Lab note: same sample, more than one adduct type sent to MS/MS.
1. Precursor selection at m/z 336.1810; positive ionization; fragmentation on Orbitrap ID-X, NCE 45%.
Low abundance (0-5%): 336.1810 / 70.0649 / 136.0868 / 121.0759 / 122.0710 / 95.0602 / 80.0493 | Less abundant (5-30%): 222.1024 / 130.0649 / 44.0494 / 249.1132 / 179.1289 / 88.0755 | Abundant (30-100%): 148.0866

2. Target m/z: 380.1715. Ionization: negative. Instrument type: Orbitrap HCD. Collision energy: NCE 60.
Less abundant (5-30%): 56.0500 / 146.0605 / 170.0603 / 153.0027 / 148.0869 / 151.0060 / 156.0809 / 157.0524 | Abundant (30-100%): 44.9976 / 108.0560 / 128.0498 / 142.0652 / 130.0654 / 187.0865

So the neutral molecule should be 335.1737 from 336.1810 as [M+H]+; 335.1733 from 380.1715 as [M+HCOO]-.
Top-ranked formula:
C19H21N5O
Label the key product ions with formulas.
from the [M+H]+ precursor, 222.1024 C14H12N3+; 179.1289 C9H15N4+; 148.0866 C8H10N3+; 130.0649 C9H8N+; 44.0494 C2H6N+
Deduced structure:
Cc1ccc(N2CC(N(C)C(=O)Cc3c[nH]c4ccccc34)C2)nn1
Identity:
2-(1H-indol-3-yl)-N-methyl-N-[1-(6-methylpyridazin-3-yl)azetidin-3-yl]acetamide
